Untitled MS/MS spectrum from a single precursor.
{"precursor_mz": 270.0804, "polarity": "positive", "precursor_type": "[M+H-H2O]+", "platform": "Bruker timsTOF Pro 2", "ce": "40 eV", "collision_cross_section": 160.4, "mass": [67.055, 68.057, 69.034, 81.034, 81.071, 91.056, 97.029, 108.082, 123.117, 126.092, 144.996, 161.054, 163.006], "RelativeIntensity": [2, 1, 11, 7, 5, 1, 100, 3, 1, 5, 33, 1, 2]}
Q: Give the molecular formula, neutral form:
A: C12H17NO5S
Q: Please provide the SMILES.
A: Cc1ccc(S(=O)(=O)NC2CCC(CC(=O)O)C2)o1
